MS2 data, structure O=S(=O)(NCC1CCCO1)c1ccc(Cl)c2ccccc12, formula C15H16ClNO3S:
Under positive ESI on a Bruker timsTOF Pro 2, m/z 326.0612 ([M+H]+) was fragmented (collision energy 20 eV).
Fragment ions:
tall, above 30% of base peak: 84.081 [C5H10N+]	85.065 [C5H9O+]	161.016 [C10H6Cl+]	164.038 [C5H10NO3S+]	224.978 [C10H6ClO2S+]
medium, 5-30%: 177.011	326.062 [C15H17ClNO3S+]
